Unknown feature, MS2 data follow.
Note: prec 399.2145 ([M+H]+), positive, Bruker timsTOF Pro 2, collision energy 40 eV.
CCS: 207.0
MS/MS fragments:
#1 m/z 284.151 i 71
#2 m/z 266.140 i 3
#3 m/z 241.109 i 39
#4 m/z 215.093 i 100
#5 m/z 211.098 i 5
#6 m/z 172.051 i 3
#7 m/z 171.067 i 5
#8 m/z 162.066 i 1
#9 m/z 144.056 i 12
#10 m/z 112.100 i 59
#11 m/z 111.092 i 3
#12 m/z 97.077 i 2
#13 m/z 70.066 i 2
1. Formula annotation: C20H26N6O3
2. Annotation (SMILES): CC(C(=O)N1CCOCC1)N1CCN(C(=O)c2cc(-n3ccnc3)ccn2)CC1
3. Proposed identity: 2-{4-[4-(1H-imidazol-1-yl)pyridine-2-carbonyl]piperazin-1-yl}-1-(morpholin-4-yl)propan-1-one
